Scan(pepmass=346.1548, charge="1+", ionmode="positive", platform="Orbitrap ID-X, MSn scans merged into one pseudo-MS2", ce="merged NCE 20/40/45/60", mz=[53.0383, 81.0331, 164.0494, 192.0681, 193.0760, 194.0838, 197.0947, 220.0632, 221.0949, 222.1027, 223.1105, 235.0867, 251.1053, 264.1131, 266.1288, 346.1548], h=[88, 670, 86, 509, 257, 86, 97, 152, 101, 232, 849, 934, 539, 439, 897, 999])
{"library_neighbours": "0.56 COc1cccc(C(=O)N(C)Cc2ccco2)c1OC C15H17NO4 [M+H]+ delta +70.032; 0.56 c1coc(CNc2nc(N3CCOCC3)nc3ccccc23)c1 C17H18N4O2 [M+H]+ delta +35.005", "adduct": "[M+H]+", "candidate_formulas": "C14H29Cl2NO4 (+0.5 ppm), C21H19N3O2 (-0.6 ppm), C18H23ClF3N (+1.2 ppm), C11H25F2N5OS2 (+1.9 ppm), C11H25FN3O6P (+3.0 ppm); 29 CHNOPSFCl formulas within 5 ppm", "formula": "C21H19N3O2", "groups": "methoxy, benzene ring, furan, pyrimidine", "smiles": "COc1ccc(-c2nc(N(C)Cc3ccco3)c3ccccc3n2)cc1", "name": "N-[(FURAN-2-YL)METHYL]-2-(4-METHOXYPHENYL)-N-METHYLQUINAZOLIN-4-AMINE"}
